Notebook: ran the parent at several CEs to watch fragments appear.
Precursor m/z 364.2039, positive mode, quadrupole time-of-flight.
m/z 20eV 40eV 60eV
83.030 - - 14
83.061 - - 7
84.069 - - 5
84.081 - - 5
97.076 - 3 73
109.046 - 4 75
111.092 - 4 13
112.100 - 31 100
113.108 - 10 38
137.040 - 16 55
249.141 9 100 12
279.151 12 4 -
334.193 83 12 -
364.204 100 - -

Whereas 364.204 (C19H27FN3O3+) is the most intense fragment under gentle conditions, 112.100 (C6H12N2+) prevails under harsh ones.
{"adduct": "[M+H]+", "fragments": "334.193 C18H25FN3O2+, 279.151 C15H20FN2O2+, 249.141 C14H18FN2O+, 137.040 C8H6FO+, 113.108 C6H13N2+, 112.100 C6H12N2+, 111.092 C6H11N2+, 109.046 C7H6F+", "formula": "C19H26FN3O3", "smiles": "CC(C(=O)NC1CC1)N1CCN(Cc2cc(F)cc3c2OCOC3)CC1"}
